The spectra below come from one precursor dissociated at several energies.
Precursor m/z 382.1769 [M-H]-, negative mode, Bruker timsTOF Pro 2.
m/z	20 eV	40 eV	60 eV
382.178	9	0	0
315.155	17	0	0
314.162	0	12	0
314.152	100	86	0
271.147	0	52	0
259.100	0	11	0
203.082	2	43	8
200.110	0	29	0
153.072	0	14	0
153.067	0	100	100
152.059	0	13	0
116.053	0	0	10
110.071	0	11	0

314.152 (C17H20N3O3-) is most intense at low collision energy but is overtaken by 153.067 (C7H9N2O2-) at high collision energy.
Q: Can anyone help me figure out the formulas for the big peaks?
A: 314.152 C17H20N3O3-, 271.147 C16H19N2O2-, 200.110 C13H14NO-, 153.067 C7H9N2O2-, 152.059 C7H8N2O2-
Q: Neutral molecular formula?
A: C21H25N3O4
Q: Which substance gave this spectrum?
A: N-{[3-(ethylcarbamoyl)phenyl]methyl}-1-(furan-2-carbonyl)piperidine-2-carboxamide
Q: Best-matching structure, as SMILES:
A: CCNC(=O)c1cccc(CNC(=O)C2CCCCN2C(=O)c2ccco2)c1
